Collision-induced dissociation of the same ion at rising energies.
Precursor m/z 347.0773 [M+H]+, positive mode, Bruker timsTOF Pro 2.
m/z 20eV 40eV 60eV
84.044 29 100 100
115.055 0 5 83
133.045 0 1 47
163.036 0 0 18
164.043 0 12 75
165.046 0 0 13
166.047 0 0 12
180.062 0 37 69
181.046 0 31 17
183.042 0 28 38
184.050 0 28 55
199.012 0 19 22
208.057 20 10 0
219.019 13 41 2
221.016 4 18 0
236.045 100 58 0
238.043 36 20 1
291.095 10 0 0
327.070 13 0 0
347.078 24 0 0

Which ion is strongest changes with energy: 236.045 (C10H10ClF3N+) at the low end, 84.044 (C4H6NO+) at the high end.
FRAGMENTS	327.070 C15H14ClF2N2O2+; 291.095 C15H13F2N2O2+; 236.045 C10H10ClF3N+; 219.019 C10H7ClF3+; 208.057 C11H8F2NO+; 184.050 C10H7F3+; 183.042 C10H6F3+; 180.062 C10H8F2N+
FORMULA	C15H14ClF3N2O2
SMILES	O=C1CCC(C(=O)NC2(c3cc(C(F)(F)F)ccc3Cl)CC2)N1
